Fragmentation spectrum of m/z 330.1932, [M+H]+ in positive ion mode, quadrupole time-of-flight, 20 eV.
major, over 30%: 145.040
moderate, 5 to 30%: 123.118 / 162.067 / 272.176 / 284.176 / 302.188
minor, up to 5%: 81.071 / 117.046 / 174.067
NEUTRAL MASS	329.1852
FRAGMENTS	123.118 C9H15+; 81.071 C6H9+
FORMULA	C17H23N5O2
SMILES	CC1(C)CCC(CCNC(=O)c2cccc(-n3cnnn3)c2)OC1
